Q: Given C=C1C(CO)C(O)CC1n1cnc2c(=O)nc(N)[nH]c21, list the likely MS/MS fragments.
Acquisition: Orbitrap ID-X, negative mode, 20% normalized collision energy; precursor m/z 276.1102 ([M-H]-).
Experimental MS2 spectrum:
major [above 30% of base peak]: 150.0413 [C5H4N5O-] / 246.0985 [C11H12N5O2-] / 276.1090 [C12H14N5O3-]. moderate [5-30%]: 149.0335 [C5H3N5O-] / 228.0881 [C11H10N5O-].
